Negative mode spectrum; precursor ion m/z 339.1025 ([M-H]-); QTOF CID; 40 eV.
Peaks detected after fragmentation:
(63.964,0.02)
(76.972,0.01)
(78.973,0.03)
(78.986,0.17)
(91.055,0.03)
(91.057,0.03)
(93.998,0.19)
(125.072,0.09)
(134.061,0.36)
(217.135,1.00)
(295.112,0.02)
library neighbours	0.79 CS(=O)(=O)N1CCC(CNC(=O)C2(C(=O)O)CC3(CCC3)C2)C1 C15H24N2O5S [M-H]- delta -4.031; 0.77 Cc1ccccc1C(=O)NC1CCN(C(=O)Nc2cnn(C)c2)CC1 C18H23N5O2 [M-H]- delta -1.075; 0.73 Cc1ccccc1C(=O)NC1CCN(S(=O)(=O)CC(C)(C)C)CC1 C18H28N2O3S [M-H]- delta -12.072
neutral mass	340.1093
candidate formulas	C15H20N2O5S (+1.4 ppm), C18H19F3OS (-3.2 ppm), C14H23F2O3PS (+7.1 ppm), C14H21N4O2PS (-7.4 ppm), C21H13FN4 (-7.8 ppm); 85 CHNOPSFCl formulas within 10 ppm
formula	C15H20N2O5S
fragments	217.135 C13H17N2O-, 134.061 C8H8NO-, 125.072 C6H9N2O-, 93.998 CH4NO2S-, 78.986 CH3O2S-
smiles	C(=O)(NCC1CCN(S(C)(=O)=O)C1)c1cc(C)cc(C(=O)O)c1
